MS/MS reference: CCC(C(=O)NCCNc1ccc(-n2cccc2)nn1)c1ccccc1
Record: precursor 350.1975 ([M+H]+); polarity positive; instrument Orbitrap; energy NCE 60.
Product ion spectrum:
44.049|3 C2H6N+
91.054|100 C7H7+
95.060|3
107.060|2 C6H7N2+
108.068|2 C6H8N2+
119.085|14 C9H11+
144.055|5 C8H6N3+
160.087|3
161.083|14
187.098|47 C10H11N4+
190.123|22 C12H16NO+
